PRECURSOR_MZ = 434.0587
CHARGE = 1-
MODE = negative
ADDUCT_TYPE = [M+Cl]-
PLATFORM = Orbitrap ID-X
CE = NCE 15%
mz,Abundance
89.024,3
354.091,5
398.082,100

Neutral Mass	399.0889
Precursor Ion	C19H17ClN3O5S-
Fragments	398.082 C19H16N3O5S-, 354.091 C18H16N3O3S-
Neutral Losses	ClH (hydrogen chloride) to 398.082
Formula	C19H17N3O5S
Rdbe	13
Groups	carboxylic acid, amide, sulfone, benzene ring, pyrazole
Smiles	c1(S(C)(=O)=O)cc(NC(=O)c2ccc(Cn3cccn3)cc2)cc(C(=O)O)c1
